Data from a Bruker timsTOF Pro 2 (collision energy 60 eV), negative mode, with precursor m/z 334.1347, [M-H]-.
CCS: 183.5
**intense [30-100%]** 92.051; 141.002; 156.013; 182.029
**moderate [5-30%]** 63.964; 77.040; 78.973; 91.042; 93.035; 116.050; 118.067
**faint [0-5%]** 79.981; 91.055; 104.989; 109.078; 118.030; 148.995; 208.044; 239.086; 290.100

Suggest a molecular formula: C15H21N5O2S. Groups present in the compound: tertiary amine, sulfonamide, benzene ring, piperidine. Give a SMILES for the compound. Cn1nncc1CN1CCC(NS(=O)(=O)c2ccccc2)CC1.
